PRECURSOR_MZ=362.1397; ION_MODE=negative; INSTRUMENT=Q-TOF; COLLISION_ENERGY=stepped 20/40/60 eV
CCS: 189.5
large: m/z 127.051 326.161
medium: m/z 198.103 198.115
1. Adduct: [M+Cl]-
2. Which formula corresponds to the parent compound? C17H21N5O2
3. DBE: 10
4. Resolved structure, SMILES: CCNC(=O)CNC(=O)Nc1c2c(nn1-c1ccccc1)CCC2
